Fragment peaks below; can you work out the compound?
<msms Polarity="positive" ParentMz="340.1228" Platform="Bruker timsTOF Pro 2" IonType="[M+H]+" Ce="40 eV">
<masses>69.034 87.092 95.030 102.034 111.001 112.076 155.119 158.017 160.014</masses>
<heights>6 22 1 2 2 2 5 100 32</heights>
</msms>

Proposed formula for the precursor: C16H20ClFN3O2+. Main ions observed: 158.017 C7H6ClFN+; 155.119 C8H15N2O+; 87.092 C4H11N2+; 69.034 C4H5O+. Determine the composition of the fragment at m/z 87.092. C4H11N2+. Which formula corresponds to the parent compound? C16H19ClFN3O2. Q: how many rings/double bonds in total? 8. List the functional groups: amide, aniline nitrogen, benzene ring, piperazine, aryl fluoride, aryl chloride. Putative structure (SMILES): O=C(CNc1c(F)cccc1Cl)N1CCN(C(=O)C2CC2)CC1. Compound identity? 2-[(2-chloro-6-fluorophenyl)amino]-1-(4-cyclopropanecarbonylpiperazin-1-yl)ethan-1-one.
